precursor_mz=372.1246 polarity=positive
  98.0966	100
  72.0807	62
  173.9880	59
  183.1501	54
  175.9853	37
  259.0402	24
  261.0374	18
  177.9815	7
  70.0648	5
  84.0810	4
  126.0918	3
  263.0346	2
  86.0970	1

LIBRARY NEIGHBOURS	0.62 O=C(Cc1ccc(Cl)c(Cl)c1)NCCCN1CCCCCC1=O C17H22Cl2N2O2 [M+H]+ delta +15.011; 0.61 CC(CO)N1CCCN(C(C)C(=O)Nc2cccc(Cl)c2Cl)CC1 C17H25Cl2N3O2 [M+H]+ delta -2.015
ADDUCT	[M+H]+
FORMULA	C17H23Cl2N3O2
FRAGMENTS	173.9880 C7H6Cl2N+; 98.0966 C6H12N+; 72.0807 C4H10N+
SMILES	CCN(CC(=O)Nc1cc(Cl)ccc1Cl)CC(=O)N1CCCCC1
NAME	N-(2,5-dichlorophenyl)-2-{ethyl[2-oxo-2-(piperidin-1-yl)ethyl]amino}acetamide
INSTRUMENT	Bruker timsTOF Pro 2
COLLISION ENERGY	40 eV
CCS	192.9
